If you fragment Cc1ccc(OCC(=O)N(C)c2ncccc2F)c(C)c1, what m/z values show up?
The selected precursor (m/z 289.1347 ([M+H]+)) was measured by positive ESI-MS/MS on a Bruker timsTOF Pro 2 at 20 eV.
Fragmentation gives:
90.021|47 / 93.069|43 / 132.123|97 / 167.062|999 / 255.082|97
